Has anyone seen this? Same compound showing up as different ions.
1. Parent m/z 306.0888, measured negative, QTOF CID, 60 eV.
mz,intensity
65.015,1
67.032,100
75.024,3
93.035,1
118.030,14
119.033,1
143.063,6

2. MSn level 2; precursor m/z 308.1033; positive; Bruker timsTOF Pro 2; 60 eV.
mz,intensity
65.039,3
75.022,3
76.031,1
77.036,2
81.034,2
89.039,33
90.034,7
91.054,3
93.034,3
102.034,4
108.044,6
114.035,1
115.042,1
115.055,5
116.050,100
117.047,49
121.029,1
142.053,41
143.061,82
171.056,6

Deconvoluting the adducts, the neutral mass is 307.0961 from 306.0888 as [M-H]-, 307.0960 from 308.1033 as [M+H]+.
Neutral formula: C17H13N3O3
Formula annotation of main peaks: from the [M+H]+ precursor, 171.056 C10H7N2O+; 143.061 C9H7N2+; 142.053 C9H6N2+; 90.034 C6H4N+; 89.039 C7H5+
Give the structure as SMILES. O=C(O)c1ccc(NC(=O)c2cccc(-n3cccn3)c2)cc1
